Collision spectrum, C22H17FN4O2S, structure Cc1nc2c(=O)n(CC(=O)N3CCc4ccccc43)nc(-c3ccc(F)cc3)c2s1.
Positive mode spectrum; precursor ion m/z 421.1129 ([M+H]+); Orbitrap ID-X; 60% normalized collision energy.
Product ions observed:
strong (>30%): 155.0275 231.0391 274.0450 [C13H9FN3OS+]
medium (5-30%): 95.9903 137.0169 150.0351 169.0069 190.0123 233.0184 246.0265
weak (<5%): 42.0339 [C2H4N+] 69.9746 125.0168 205.0229 219.0389 246.0493 [C12H9FN3S+] 247.0341
